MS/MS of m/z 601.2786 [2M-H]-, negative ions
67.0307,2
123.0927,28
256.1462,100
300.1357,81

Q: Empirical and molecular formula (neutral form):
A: C16H19N3O3
Q: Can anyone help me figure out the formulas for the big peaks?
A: 300.1357 C16H18N3O3-; 256.1462 C15H18N3O-; 123.0927 C7H11N2-
Q: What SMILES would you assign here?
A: CC(C)Cn1cc(C(=O)Nc2ccccc2CC(=O)O)cn1
Q: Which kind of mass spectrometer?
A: Bruker timsTOF Pro 2
Q: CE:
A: stepped 20/40/60 eV
Q: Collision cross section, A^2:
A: 241.7
